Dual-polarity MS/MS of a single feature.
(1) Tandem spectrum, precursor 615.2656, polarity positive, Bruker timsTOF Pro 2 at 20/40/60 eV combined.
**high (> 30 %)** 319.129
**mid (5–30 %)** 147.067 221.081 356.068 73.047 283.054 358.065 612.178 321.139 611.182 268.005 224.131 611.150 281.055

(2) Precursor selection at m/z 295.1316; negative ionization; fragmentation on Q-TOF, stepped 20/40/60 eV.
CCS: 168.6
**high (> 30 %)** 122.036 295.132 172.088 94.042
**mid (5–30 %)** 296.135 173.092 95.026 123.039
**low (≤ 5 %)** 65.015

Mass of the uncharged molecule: 296.1382 from 615.2656 as [2M+Na]+; 296.1389 from 295.1316 as [M-H]-.
Question: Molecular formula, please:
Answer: C15H16N6O
Question: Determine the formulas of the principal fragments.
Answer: from the [2M+Na]+ precursor, 319.129 C15H16N6NaO+
Question: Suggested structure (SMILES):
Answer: Cc1ccccc1-n1nccc1NC(=O)CCc1nnc[nH]1
Question: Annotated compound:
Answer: N-[1-(2-methylphenyl)-1H-pyrazol-5-yl]-3-(4H-1,2,4-triazol-3-yl)propanamide
